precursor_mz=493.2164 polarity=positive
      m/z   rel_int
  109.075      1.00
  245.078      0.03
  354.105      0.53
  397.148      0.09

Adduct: [M+H]+
Neutral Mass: 492.2097
Formula: C23H27F3N6O3
Precursor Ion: C23H28F3N6O3+
Groups: amide, methoxy, benzene ring, pyrazole, trifluoromethyl
Smiles: COc1cc(C2CC(C(F)(F)F)n3ncc(C(=O)N(C)Cc4cnn(C)c4C)c3N2)ccc1OC
Instrument: Orbitrap ID-X
Collision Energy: 20% (normalized)
